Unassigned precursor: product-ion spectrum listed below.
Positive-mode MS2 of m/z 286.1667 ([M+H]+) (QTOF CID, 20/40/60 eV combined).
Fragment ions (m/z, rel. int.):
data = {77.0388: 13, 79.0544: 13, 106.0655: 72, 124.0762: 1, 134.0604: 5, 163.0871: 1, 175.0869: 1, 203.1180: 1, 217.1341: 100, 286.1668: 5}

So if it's [M+H]+, the molecule itself is 286.1667 - 1.0073 = 285.1594 Da.
Within 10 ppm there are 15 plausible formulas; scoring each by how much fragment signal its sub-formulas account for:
C15H19N5O +1.6 ppm, 100%
C12H20FN5O2 -2.4 ppm, 99%
C13H24N3O2P -4.2 ppm, 51%
C10H19F4N5 +6.2 ppm, 49%
The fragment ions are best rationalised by C15H19N5O (delta +1.6 ppm, RDBE 9).
What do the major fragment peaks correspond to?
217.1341 C13H17N2O+, loss of C2H3N3
134.0604 C8H8NO+, loss of C7H12N4
106.0655 C7H8N+, loss of C8H12N4O
77.0388 C6H5+, loss of C9H15N5O
Possible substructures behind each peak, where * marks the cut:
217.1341 *CC1CCCN1C(=O)c1cc(CC)ccn1
134.0604 *C(=O)c1cc(CC)ccn1
106.0655 *c1cc(CC)ccn1
Everything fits c1cnc(C(=O)N2CCCC2Cn2ccnn2)cc1CC, a C15H19N5O molecule.
